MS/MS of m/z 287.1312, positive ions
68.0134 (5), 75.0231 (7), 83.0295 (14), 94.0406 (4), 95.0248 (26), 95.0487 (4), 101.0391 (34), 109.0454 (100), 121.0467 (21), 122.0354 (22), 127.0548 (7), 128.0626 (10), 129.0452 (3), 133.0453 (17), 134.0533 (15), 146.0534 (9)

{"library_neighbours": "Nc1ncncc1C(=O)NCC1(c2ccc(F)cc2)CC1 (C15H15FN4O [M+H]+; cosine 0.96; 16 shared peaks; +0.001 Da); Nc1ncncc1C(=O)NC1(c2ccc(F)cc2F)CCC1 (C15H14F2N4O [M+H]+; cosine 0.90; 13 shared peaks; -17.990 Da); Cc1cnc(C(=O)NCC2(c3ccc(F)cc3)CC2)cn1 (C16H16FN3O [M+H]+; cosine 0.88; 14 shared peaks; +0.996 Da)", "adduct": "[M+H]+", "neutral_mass": "286.1230", "candidate_formulas": "C7H22N6O2S2 (-2.2 ppm), C9H23ClN4O2S (+3.1 ppm), C15H15FN4O (+3.3 ppm), C11H24Cl2N2O2 (+8.5 ppm); 32 CHNOPSFCl formulas within 10 ppm", "formula": "C15H15FN4O", "diagnostic_ions": "109.0454 = fluorobenzyl", "rdbe": "10", "groups": "amide; benzene ring; pyrimidine; aryl fluoride", "smiles": "Nc1ncncc1C(=O)NCC1(c2cccc(F)c2)CC1", "instrument": "Bruker timsTOF Pro 2", "collision_energy": "60 eV", "ccs": "168.3"}
